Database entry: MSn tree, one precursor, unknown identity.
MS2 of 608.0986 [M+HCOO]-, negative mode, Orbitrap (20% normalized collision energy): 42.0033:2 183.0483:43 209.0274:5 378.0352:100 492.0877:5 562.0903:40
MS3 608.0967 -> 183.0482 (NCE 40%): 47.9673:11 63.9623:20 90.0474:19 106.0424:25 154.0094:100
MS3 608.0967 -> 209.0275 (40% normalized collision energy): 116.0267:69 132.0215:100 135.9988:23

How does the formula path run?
C26H21F7NO6S- -(C17H10F7NO4)-> C9H11O2S-
C26H21F7NO6S- -(C16H12F7NO3)-> C10H9O3S-
formula	C25H20F7NO4S
class	Benzenoids > Benzene and substituted derivatives > Biphenyls and derivatives
smiles	CCS(=O)(=O)c1ccc(CC(=O)Nc2ccc(-c3ccc(C(O)(C(F)(F)F)C(F)(F)F)cc3F)cc2)cc1
